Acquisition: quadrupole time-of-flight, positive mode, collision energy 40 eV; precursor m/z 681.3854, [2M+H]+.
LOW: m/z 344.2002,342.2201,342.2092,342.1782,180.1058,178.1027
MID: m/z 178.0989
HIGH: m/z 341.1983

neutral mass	340.1899
formula	C19H24N4O2
groups	amide; tertiary amine; benzene ring; pyrimidine
smiles	Cc1cc(C)c(NC(=O)CN2CCc3c(ncn(C)c3=O)C2)c(C)c1
name	2-{3-methyl-4-oxo-3H,4H,5H,6H,7H,8H-pyrido[3,4-d]pyrimidin-7-yl}-N-(2,4,6-trimethylphenyl)acetamide
